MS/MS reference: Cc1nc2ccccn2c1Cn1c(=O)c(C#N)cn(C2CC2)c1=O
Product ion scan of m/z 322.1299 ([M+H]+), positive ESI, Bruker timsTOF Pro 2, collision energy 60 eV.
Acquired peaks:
- DOMINANT, above 30% of base peak: 145.0766 [C9H9N2+]	146.0842 [C9H10N2+]	188.0826
- INTERMEDIATE, 5-30%: 78.0340	131.0610 [C8H7N2+]	132.0683 [C8H8N2+]	133.0758 [C8H9N2+]	158.0720
- MINOR, below 5%: 119.0604 [C7H7N2+]	160.0869
Collision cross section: 177.3
